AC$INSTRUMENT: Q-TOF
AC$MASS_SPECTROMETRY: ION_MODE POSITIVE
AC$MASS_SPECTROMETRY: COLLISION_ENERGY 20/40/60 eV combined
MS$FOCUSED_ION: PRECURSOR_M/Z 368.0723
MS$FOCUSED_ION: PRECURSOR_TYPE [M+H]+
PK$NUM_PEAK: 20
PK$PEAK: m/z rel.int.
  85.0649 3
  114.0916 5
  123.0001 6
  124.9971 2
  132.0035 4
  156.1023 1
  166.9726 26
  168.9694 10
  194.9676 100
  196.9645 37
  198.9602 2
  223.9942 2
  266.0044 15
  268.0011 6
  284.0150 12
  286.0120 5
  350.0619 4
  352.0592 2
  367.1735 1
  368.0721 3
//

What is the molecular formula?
C17H18ClNO4S
Suggested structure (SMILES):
O=C(O)CCN(C(=O)c1sc2ccccc2c1Cl)C1CCOCC1
